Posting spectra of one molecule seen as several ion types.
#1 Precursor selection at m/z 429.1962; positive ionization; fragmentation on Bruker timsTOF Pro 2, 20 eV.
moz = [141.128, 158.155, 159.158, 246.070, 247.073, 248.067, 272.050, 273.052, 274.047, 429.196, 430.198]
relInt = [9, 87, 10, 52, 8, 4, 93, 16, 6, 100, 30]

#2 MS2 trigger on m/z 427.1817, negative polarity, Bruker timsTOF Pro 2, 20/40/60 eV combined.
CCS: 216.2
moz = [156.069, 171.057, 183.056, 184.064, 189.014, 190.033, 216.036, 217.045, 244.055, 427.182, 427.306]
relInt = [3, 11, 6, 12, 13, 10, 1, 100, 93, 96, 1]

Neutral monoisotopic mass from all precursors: 428.1889 from 429.1962 as [M+H]+, 428.1890 from 427.1817 as [M-H]-.
{"formula": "C22H28N4O3S", "fragments": "from the [M-H]- precursor, 244.055 C12H10N3OS-; 217.045 C11H9N2OS-", "name": "1-[2-methyl-2-(oxan-4-yl)propyl]-3-[4-(2-oxo-1,2,3,4-tetrahydroquinolin-6-yl)-1,3-thiazol-2-yl]urea", "smiles": "CC(C)(CNC(=O)Nc1nc(-c2ccc3c(c2)CCC(=O)N3)cs1)C1CCOCC1"}
